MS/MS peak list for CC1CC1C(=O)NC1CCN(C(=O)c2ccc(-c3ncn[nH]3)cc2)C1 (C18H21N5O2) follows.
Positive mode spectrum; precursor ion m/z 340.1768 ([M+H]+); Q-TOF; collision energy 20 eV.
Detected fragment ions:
strong (>30%): 340.177 [C18H22N5O2+] 258.136 [C13H16N5O+] 172.051 [C9H6N3O+]
medium (5-30%): 259.132 151.124 [C9H15N2+] 70.065 [C4H8N+]
weak (<5%): 83.049 [C5H7O+]
